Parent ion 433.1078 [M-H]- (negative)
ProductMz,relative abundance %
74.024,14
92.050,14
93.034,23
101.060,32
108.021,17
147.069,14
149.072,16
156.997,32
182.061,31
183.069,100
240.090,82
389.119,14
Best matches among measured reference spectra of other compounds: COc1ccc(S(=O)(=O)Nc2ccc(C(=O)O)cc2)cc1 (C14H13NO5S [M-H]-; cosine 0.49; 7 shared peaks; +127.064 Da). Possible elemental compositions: C20H22N2O7S (+0.7 ppm), C23H19ClN4O3 (+1.2 ppm), C23H18F4O4 (+2.2 ppm), C13H19FN8O6S (+4.3 ppm), C16H21F3N6OS2 (-4.5 ppm); 133 CHNOPSFCl formulas within 5 ppm. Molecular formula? C20H22N2O7S. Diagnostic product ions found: 74.024 = glycinate. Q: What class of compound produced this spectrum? Benzenoids > Benzene and substituted derivatives > Benzoic acids and derivatives. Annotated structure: CC(C)(C)C(=O)Oc1ccc(S(=O)(=O)Nc2ccccc2C(=O)NCC(=O)O)cc1. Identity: Sivelestat. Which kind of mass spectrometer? Orbitrap ID-X. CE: NCE 60.
